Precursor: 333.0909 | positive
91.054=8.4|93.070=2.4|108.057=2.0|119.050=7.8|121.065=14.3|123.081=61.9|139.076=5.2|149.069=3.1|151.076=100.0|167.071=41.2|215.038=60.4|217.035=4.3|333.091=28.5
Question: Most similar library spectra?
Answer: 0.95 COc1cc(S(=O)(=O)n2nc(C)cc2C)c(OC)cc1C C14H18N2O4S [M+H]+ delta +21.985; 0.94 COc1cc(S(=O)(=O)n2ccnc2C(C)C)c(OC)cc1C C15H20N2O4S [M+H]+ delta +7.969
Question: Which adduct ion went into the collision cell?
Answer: [M+H]+
Question: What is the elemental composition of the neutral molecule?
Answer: C16H16N2O4S
Question: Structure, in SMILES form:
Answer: c1c(OC)c(C)cc(OC)c1S(=O)(=O)n1cnc2ccccc21
Question: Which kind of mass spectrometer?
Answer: Bruker timsTOF Pro 2
Question: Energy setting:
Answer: 20 eV
Question: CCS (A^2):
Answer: 172.7
